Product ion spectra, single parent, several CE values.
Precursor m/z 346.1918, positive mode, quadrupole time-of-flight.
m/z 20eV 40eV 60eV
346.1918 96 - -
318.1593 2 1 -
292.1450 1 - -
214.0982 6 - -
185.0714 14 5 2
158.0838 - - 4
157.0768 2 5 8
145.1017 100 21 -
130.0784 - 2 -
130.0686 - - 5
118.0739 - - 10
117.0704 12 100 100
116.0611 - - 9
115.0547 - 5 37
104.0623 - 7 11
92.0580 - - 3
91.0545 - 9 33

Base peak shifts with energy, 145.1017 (C11H13+) first, then 117.0704 (C9H9+) at the top of the ramp.
1. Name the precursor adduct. [M+H]+
2. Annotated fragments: 185.0714 C11H9N2O+; 145.1017 C11H13+; 117.0704 C9H9+; 115.0547 C9H7+; 104.0623 C8H8+; 91.0545 C7H7+
3. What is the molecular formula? C22H23N3O
4. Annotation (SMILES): O=C(Cc1ccc(-n2cccn2)cc1)NCc1ccc(C2CCC2)cc1
